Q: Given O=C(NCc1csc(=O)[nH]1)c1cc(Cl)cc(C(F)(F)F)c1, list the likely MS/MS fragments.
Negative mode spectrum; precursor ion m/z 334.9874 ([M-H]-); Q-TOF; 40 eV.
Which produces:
ProductMz rel. int.
===================
 221.9944       100
  99.9855        76
 178.9861        43
 198.0152        25
 238.9547        14
 233.9917         9
 220.9994         7
 229.0150         6
Ion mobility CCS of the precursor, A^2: 169.3
